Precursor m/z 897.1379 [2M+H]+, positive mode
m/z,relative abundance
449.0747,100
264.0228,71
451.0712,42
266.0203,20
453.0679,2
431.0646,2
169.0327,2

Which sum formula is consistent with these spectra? C21H18ClFN2O4S. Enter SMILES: S(C)(=O)(=O)c1ccc(CNC(=O)c2cn(C3CC3)c3cc(Cl)c(F)cc3c2=O)cc1. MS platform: Bruker timsTOF Pro 2. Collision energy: 20/40/60 eV combined. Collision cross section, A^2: 281.4.
